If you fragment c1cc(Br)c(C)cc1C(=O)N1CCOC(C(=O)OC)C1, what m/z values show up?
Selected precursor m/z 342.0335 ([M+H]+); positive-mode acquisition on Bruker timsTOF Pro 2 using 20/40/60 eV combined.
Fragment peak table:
89.039	6	C7H5+
90.047	11	C7H6+
168.965	37	C7H6Br+
196.961	100	C8H6BrO+
342.034	10	C14H17BrNO4+
CCS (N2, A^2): 167.5
